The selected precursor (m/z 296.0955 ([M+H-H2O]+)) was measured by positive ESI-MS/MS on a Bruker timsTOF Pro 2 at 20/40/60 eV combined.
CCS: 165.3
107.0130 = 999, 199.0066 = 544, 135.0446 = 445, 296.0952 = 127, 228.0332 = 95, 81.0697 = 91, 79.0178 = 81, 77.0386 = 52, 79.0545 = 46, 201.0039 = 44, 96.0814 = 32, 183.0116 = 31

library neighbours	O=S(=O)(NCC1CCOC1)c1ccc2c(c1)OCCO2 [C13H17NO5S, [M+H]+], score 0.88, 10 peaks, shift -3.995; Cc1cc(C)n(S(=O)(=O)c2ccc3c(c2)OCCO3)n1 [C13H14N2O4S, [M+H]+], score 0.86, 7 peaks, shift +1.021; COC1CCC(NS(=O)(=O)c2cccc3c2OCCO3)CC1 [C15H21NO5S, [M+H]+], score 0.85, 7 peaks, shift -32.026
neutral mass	313.0984
formula	C14H19NO5S
diagnostic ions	77.0386 = phenyl
smiles	O1CCOc2cccc(S(=O)(=O)NCC3CCCC3O)c21
